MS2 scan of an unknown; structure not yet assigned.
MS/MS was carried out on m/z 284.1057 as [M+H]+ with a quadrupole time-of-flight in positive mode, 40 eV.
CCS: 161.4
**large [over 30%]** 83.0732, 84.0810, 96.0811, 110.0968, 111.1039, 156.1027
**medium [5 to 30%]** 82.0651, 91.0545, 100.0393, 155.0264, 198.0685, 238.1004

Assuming [M+H]+, what neutral mass results? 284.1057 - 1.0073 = 283.0984 Da.
Taking C14H18ClNO3 from the 30 candidates at 10 ppm (+3.2 ppm error, RDBE 6).
What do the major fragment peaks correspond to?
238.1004 C13H17ClNO+, loss of formic acid (or H2O + CO) (CH2O2)
156.1027 C8H14NO2+, loss of C6H5ClO
155.0264 C8H8ClO+, loss of C6H11NO2
110.0968 C7H12N+, loss of C7H7ClO3
96.0811 C6H10N+, loss of C8H9ClO3
91.0545 C7H7+, loss of C7H12ClNO3
84.0810 C5H10N+, loss of C9H9ClO3; tetrahydropyridinium (piperidine type)
83.0732 C5H9N+, loss of C9H10ClO3
82.0651 C5H8N+, loss of C9H11ClO3
Bond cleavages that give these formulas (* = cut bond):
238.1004 *C1CCCN(CCOc2ccccc2Cl)C1
156.1027 *CCN1CCCC(C(=O)O)C1
155.0264 *CCOc1ccccc1Cl
110.0968 *CCN1CCCC(*)C1
Confirmed: O=C(O)C1CCCN(CCOc2ccccc2Cl)C1 (C14H18ClNO3).
